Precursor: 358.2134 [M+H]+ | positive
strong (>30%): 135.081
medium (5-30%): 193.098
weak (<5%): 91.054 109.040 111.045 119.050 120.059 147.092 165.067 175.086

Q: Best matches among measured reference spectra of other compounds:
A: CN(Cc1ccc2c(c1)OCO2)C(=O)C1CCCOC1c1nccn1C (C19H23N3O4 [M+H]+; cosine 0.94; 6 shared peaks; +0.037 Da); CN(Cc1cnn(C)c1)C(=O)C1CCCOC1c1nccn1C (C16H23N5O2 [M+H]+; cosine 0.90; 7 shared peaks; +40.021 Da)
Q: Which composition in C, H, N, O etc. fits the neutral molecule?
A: C20H27N3O3
Q: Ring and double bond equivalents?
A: 9
Q: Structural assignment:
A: COc1ccc(CN(C)C(=O)C2CCCOC2c2nccn2C)cc1C
Q: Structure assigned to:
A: (2R,3R)-N-[(4-methoxy-3-methylphenyl)methyl]-N-methyl-2-(1-methyl-1H-imidazol-2-yl)oxane-3-carboxamide
Q: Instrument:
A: Bruker timsTOF Pro 2
Q: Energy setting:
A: 40 eV
Q: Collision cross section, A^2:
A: 180.4
